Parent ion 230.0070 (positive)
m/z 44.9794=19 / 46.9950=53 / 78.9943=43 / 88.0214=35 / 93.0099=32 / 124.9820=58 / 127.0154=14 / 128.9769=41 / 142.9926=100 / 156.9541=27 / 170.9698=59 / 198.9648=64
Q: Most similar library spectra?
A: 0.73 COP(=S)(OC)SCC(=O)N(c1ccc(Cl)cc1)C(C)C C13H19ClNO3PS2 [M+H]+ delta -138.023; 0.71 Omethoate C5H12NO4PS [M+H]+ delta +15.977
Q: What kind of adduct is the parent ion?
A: [M+H]+
Q: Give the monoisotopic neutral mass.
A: 228.9996
Q: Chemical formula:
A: C5H12NO3PS2
Q: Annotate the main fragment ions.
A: 198.9648 C4H8O3PS2+; 170.9698 C3H8O2PS2+; 124.9820 C2H6O2PS+
Q: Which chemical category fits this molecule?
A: Organic dithiophosphoric acids and derivatives / Dithiophosphate O-esters
Q: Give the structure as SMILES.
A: CNC(=O)CSP(=S)(OC)OC
Q: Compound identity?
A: dimethoate
Q: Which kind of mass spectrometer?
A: Orbitrap ID-X, MSn scans merged into one pseudo-MS2
Q: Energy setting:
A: stepped or merged NCE 15/20/40/60
